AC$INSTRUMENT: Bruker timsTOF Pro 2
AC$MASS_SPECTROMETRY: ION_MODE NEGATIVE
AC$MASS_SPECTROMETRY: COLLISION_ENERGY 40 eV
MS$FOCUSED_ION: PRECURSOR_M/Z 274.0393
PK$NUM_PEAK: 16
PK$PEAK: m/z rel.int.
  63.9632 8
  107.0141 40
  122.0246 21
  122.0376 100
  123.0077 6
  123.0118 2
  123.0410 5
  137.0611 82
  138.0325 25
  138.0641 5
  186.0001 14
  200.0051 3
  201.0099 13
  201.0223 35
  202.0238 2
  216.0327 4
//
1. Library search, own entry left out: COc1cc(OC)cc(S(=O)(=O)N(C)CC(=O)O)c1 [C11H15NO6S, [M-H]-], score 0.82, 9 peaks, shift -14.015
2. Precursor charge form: [M-H]-
3. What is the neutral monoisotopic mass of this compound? 275.0464
4. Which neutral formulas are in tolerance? C10H13NO6S (+0.8 ppm), C7H11F2NO8 (+4.7 ppm), C11H14FNO2S2 (+5.7 ppm), C8H12F3NO4S (+9.7 ppm); 37 CHNOPSFCl formulas within 10 ppm
5. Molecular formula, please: C10H13NO6S
6. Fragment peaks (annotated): 216.0327 C8H10NO4S-; 201.0223 C8H9O4S-; 201.0099 C7H7NO4S-; 137.0611 C8H9O2-; 122.0376 C7H6O2-; 63.9632 O2S-
7. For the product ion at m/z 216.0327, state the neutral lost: C2H2O2
8. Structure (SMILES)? COc1ccc(S(=O)(=O)NCC(=O)O)cc1OC
9. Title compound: 2-(3,4-dimethoxybenzenesulfonamido)acetic acid
